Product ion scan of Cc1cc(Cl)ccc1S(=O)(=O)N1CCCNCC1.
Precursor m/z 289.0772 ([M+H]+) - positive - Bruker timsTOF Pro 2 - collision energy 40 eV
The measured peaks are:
68.050 Th, 14 | 69.057 Th, 5 | 70.066 Th, 18 | 85.076 Th, 17 | 89.039 Th, 2 | 99.092 Th, 100 | 125.016 Th, 31 | 188.978 Th, 6 | 289.078 Th, 4
CCS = 163.8
